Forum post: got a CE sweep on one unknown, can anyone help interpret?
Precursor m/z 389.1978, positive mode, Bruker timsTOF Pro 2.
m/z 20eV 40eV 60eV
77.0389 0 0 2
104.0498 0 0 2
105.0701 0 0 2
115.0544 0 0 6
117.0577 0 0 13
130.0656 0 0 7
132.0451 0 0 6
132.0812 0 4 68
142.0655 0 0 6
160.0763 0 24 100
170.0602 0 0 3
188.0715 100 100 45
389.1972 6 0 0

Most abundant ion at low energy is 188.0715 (C11H10NO2+); at high energy it is 160.0763 (C10H10NO+).
ADDUCT	[M+H]+
FRAGMENTS	188.0715 C11H10NO2+; 160.0763 C10H10NO+; 132.0812 C9H10N+; 117.0577 C8H7N+
FORMULA	C23H24N4O2
SMILES	N#Cc1ccc(CN2CCN(C(=O)c3ccccc3N3CCCC3=O)CC2)cc1
